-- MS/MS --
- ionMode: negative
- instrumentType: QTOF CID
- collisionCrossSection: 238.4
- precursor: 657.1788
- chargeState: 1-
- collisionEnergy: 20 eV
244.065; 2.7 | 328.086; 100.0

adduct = [2M-H]-
formula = C14H19NO6S
fragments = 328.086 C14H18NO6S-
rdbe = 6
smiles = COc1ccc(C)cc1S(=O)(=O)N1CCOC(CC(=O)O)C1
